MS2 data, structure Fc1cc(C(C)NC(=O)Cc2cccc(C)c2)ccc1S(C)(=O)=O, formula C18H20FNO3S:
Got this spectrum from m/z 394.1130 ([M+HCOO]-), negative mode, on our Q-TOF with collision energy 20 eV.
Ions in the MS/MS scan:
#Ion m/z  height
105.072  67
158.065  24
242.027  315
242.033  58
348.108  1000
Ion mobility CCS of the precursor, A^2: 192.1
